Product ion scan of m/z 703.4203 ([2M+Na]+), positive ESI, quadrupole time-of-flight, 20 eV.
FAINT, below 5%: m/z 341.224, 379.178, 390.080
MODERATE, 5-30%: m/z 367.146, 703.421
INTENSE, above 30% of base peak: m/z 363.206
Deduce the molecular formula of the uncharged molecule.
C21H28N2O2
Calc. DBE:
9
